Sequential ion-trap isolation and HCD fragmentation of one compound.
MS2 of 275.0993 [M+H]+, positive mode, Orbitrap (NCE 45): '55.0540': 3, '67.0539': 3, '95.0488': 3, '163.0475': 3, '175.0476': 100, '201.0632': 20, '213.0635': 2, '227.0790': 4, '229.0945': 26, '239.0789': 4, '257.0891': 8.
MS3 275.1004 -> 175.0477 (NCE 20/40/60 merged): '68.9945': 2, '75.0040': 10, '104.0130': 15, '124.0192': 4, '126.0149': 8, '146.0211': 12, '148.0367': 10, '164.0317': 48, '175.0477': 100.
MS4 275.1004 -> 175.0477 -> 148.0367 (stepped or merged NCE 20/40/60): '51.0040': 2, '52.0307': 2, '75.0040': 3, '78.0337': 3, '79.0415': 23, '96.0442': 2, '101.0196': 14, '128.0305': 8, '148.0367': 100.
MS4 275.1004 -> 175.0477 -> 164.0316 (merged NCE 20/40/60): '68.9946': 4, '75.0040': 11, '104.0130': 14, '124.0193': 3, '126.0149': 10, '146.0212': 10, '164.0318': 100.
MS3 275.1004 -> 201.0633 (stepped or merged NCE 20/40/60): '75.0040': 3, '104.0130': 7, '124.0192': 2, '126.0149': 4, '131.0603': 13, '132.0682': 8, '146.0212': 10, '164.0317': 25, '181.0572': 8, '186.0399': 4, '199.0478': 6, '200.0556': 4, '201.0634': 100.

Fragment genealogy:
C12H14F3N2O2+ -(C5H8O2)-> C7H6F3N2+ -(CHN)-> C6H5F3N+
C12H14F3N2O2+ -(C3H6O2)-> C9H8F3N2+
Q: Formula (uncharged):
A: C12H13F3N2O2
Q: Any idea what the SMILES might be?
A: O=C(O)C1CCN(c2ccc(C(F)(F)F)cn2)CC1
